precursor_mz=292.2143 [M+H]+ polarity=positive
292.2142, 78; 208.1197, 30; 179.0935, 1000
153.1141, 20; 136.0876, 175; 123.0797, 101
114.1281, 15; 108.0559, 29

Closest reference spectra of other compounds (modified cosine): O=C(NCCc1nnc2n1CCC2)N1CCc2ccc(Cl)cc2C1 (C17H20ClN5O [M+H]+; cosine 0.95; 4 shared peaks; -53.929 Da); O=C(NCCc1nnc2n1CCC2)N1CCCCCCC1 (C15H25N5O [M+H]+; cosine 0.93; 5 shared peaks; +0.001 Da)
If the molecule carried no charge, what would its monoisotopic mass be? 291.2059
Which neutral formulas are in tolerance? C13H30N3O2P (-1.9 ppm), C15H25N5O (+3.8 ppm), C15H33NS2 (+5.4 ppm), C14H29NO5 (+8.4 ppm); 7 CHNOPSFCl formulas within 10 ppm
Based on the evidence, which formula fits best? C15H25N5O
Write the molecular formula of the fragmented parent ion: C15H26N5O+
Assign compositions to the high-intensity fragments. 179.0935 C8H11N4O+, 136.0876 C7H10N3+, 123.0797 C8H11O+
Annotated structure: n1nc2n(c1CCNC(=O)N1CC(C)(C)C1(C)C)CCC2
MS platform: Bruker timsTOF Pro 2
Collision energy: stepped 20/40/60 eV
CCS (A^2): 174.1
